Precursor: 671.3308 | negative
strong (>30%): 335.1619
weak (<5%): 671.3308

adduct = [2M-H]-
formula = C17H24N2O5
instrument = Bruker timsTOF Pro 2
collision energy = 20 eV
ccs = 258.4
